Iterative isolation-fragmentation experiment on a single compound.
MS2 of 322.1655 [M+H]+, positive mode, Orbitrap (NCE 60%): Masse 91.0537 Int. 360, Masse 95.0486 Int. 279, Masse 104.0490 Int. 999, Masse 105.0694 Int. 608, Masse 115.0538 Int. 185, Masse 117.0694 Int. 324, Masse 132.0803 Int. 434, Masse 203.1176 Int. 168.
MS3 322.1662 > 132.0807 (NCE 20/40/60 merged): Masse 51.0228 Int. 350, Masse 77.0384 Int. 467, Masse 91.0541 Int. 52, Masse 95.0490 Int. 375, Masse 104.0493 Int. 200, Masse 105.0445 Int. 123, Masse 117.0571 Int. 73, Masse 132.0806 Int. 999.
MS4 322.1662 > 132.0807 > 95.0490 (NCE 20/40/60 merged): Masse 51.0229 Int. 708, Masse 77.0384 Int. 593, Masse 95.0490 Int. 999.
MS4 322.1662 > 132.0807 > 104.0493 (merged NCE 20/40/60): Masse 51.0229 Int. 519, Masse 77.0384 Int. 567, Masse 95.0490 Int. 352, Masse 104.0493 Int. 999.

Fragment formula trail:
C18H20N5O+ -(C9H10N4O)-> C9H10N+ -(C2H4)-> C7H6N+
1. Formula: C18H19N5O
2. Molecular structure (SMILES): CCC(=NNC(=O)CCn1nnc2ccccc21)c1ccccc1
